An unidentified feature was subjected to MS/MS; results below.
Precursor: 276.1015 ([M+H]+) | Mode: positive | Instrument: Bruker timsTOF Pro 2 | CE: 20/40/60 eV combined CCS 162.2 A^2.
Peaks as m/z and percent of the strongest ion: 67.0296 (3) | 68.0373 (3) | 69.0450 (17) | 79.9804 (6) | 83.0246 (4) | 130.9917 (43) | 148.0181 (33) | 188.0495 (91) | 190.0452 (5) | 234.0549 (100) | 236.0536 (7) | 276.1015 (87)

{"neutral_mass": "275.0940", "precursor_ion": "C10H18N3O4S+", "neutral_losses": "C3H6 (propene) to 234.0549", "formula": "C10H17N3O4S", "smiles": "CC(C)n1cc(S(=O)(=O)NC(C)(C)C(=O)O)cn1", "name": "2-methyl-2-[1-(propan-2-yl)-1H-pyrazole-4-sulfonamido]propanoic acid"}
